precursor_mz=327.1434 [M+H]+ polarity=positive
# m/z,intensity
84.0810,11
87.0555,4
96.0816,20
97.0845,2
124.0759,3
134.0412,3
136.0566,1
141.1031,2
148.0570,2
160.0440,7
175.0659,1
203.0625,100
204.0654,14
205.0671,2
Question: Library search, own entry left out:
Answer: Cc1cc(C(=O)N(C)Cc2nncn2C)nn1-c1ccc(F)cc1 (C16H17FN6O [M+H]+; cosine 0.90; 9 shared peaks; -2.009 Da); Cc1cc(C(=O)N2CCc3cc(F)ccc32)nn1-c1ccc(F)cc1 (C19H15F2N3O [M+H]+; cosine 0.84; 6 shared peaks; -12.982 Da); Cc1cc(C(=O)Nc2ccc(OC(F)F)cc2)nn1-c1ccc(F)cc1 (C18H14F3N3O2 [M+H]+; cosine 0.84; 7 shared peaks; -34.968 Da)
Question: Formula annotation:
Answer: C15H17F3N4O
Question: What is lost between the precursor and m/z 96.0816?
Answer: C9H8F3N3O
Question: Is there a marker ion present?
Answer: 84.0810 = tetrahydropyridinium (piperidine type)
Question: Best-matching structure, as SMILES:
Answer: c1(NC2CCN(CC(N)=O)CC2)cc(C#N)ccc1C(F)(F)F
Question: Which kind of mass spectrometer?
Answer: Bruker timsTOF Pro 2
Question: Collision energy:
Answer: 40 eV
Question: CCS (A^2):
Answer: 181.5
